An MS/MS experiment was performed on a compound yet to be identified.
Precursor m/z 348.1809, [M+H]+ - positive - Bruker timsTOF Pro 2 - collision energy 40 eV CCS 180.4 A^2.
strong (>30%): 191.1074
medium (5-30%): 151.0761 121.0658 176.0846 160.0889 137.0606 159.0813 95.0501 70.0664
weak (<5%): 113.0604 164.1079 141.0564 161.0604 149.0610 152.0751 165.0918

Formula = C19H25NO5
Smiles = C1(C(=O)N2CCCC2c2ccc(OC)cc2OC)CCC(C(=O)O)C1
Name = rac-(1R,3S)-3-[2-(2,4-dimethoxyphenyl)pyrrolidine-1-carbonyl]cyclopentane-1-carboxylic acid
